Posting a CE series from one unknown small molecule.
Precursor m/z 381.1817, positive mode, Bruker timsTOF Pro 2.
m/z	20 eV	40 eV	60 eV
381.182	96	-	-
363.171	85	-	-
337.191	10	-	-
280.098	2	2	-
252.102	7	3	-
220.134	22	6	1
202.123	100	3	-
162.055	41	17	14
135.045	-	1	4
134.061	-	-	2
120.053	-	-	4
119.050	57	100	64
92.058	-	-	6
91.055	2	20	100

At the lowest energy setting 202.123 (C13H16NO+) is the base peak; at the highest, 91.055 (C7H7+) is.
1. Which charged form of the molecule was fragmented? [M+H]+
2. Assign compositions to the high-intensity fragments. 363.171 C22H23N2O3+, 220.134 C13H18NO2+, 202.123 C13H16NO+, 162.055 C9H8NO2+, 119.050 C8H7O+, 91.055 C7H7+
3. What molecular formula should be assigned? C22H24N2O4
4. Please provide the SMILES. O=C(OCc1cccc(C(=O)N2CCCCC2)c1)c1cc2c([nH]c1=O)CCC2
